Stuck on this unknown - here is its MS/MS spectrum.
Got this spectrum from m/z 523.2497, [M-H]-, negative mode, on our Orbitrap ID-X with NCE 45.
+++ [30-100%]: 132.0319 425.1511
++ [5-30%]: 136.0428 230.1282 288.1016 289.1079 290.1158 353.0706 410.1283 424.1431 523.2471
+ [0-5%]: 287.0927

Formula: C27H36N6O3S
Name: Fedratinib
Smiles: Cc1cnc(Nc2ccc(OCCN3CCCC3)cc2)nc1Nc1cccc(S(=O)(=O)NC(C)(C)C)c1
